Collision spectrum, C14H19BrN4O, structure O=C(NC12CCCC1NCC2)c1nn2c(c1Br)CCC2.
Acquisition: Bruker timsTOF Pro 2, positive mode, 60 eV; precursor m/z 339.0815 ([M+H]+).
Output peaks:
**Major** 110.097 [C7H12N+]; 212.967 [C7H6BrN2O+]
**Moderate** 77.039 [C6H5+]; 78.046 [C6H6+]; 81.070 [C6H9+]; 82.065 [C5H8N+]; 156.929
CCS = 174.6
